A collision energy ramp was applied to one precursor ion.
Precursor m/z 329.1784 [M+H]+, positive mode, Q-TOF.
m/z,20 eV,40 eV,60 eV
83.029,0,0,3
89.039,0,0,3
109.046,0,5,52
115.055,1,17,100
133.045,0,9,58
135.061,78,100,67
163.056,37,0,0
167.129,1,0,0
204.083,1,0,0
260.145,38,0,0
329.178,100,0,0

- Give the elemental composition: C18H21FN4O
- Deduced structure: O=C(N1CCCC(Cn2cncn2)C1)C1(c2ccc(F)cc2)CC1
- Exam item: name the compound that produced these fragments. 1-[1-(4-fluorophenyl)cyclopropanecarbonyl]-3-[(1H-1,2,4-triazol-1-yl)methyl]piperidine
